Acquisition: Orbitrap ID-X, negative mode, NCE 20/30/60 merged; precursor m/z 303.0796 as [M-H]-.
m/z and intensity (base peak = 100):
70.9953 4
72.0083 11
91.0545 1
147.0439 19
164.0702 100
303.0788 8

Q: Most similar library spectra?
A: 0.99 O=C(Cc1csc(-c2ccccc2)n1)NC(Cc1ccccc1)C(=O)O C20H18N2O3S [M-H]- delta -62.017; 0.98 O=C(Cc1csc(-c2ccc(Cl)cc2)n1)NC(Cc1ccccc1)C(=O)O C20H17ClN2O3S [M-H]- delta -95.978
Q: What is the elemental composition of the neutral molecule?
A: C15H16N2O3S
Q: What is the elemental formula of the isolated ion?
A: C15H15N2O3S-
Q: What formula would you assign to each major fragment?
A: 164.0702 C9H10NO2-; 147.0439 C9H7O2-; 72.0083 C2H2NO2-
Q: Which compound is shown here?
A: EiM08-15093
Q: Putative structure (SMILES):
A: Cc1nc(CC(=O)NC(Cc2ccccc2)C(=O)O)cs1
